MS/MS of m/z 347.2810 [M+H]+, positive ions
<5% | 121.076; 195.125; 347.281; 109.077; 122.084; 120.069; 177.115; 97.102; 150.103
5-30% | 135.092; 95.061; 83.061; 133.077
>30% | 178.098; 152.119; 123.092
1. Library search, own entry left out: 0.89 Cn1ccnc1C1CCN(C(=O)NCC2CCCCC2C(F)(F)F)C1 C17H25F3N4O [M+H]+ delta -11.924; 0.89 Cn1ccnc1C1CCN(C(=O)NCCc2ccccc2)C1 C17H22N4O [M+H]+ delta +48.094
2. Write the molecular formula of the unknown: C20H34N4O
3. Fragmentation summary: 178.098 C9H12N3O+, 152.119 C8H14N3+, 135.092 C8H11N2+, 133.077 C8H9N2+, 123.092 C7H11N2+, 121.076 C7H9N2+, 95.061 C5H7N2+, 83.061 C4H7N2+
4. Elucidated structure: Cn1ccnc1C1CCN(C(=O)NC2CCCC(C(C)(C)C)CC2)C1
5. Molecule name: N-(4-tert-butylcycloheptyl)-3-(1-methyl-1H-imidazol-2-yl)pyrrolidine-1-carboxamide
6. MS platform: Bruker timsTOF Pro 2
7. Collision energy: 40 eV
8. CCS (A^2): 195.1
